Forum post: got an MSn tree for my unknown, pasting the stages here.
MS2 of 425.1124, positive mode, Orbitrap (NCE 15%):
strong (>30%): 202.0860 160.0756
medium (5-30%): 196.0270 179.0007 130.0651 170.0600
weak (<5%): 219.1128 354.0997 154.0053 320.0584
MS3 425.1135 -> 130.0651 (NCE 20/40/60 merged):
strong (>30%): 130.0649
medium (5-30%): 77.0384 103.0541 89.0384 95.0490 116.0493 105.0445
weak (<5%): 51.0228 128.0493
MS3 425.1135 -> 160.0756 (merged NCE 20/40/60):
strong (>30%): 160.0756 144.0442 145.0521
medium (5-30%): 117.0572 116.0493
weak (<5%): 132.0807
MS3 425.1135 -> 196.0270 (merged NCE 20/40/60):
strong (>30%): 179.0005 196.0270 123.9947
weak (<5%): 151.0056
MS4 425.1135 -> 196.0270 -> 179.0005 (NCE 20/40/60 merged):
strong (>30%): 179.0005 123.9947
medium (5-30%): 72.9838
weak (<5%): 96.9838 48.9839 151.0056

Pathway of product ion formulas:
C20H18ClN6O3+ -(C11H10ClN5O3)-> C9H8N+
C20H18ClN6O3+ -(C10H8ClN5O2)-> C10H10NO+
State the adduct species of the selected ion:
[M+H]+
Formula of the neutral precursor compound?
C20H17ClN6O3
Assigned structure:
COC(=O)C(Cc1c[nH]c2ccccc12)NC(=O)c1ccc(Cl)cc1-n1cnnn1
